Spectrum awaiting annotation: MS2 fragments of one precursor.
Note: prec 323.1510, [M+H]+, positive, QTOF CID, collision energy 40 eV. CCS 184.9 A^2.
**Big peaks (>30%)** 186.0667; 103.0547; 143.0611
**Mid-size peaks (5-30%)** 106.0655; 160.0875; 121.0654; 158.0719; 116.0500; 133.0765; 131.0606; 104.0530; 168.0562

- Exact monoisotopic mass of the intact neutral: 322.1430
- Annotated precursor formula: C18H19N4O2+
- Which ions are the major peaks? 186.0667 C10H8N3O+, 160.0875 C9H10N3+, 158.0719 C9H8N3+, 143.0611 C9H7N2+, 121.0654 C8H9O+, 116.0500 C8H6N+, 106.0655 C7H8N+, 103.0547 C8H7+
- Any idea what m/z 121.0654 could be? C8H9O+
- Going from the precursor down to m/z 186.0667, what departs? C8H11NO
- Formula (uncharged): C18H18N4O2
- Calc. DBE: 12
- Can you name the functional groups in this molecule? alcohol; urea; benzene ring; pyrazole
- Best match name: 1-[(1S)-2-hydroxy-1-phenylethyl]-3-(1-phenyl-1H-pyrazol-4-yl)urea
- Connectivity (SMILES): O=C(Nc1cnn(-c2ccccc2)c1)NC(CO)c1ccccc1
